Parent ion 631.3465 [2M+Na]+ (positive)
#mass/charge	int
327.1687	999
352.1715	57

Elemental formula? C17H24N2O3. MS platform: Bruker timsTOF Pro 2. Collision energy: 20/40/60 eV combined. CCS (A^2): 236.7.
